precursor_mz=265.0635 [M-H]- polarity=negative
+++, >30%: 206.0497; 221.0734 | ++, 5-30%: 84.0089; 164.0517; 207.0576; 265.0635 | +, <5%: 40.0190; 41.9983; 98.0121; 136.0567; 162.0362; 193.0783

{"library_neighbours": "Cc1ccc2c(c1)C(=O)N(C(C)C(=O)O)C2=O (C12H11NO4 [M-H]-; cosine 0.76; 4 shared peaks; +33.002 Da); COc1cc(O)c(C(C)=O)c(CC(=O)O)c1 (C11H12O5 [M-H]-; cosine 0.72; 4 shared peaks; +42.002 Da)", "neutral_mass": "266.0703", "candidate_formulas": "C12H17ClF2S (+0.1 ppm), C12H11FN2O4 (+1.8 ppm), C8H16ClN4O2P (+3.1 ppm), C10H16FO5P (-4.4 ppm); 16 CHNOPSFCl formulas within 5 ppm", "formula": "C12H11FN2O4", "fragments": "221.0734 C11H10FN2O2-; 207.0576 C10H8FN2O2-; 206.0497 C10H7FN2O2-; 164.0517 C9H7FNO-; 84.0089 C3H2NO2-", "smiles": "CC1(c2ccc(F)cc2)NC(=O)N(CC(=O)O)C1=O", "instrument": "Orbitrap ID-X", "collision_energy": "NCE 30%"}
